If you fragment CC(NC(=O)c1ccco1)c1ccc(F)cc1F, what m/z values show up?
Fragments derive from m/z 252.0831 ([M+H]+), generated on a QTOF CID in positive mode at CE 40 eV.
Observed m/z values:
mz=75.023; int=8; id=C6H3+
mz=95.013; int=63; id=C5H3O2+
mz=101.039; int=82
mz=112.040; int=15; id=C5H6NO2+
mz=115.036; int=4; id=C6H5F2+
mz=121.046; int=78
mz=141.052; int=100; id=C8H7F2+
